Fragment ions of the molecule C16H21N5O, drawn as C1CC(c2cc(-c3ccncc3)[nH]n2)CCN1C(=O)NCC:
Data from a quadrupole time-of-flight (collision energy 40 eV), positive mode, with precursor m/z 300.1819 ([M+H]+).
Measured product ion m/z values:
(229.146, 1000);(255.125, 188);(227.130, 88);(185.095, 87);(172.088, 65);(212.120, 52);(146.072, 47);(105.046, 36);(186.103, 33);(173.099, 30);(121.077, 24);(80.051, 23)
